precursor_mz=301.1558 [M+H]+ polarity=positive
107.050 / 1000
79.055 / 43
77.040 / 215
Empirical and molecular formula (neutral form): C17H20N2O3. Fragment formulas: 107.050 C7H7O+, 79.055 C6H7+, 77.040 C6H5+. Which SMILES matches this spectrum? CCOc1ccc(CNC(=O)c2cn(C)c(C)cc2=O)cc1. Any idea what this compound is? N-[(4-ethoxyphenyl)methyl]-1,6-dimethyl-4-oxo-1,4-dihydropyridine-3-carboxamide. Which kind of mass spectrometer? Bruker timsTOF Pro 2. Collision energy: 60 eV.
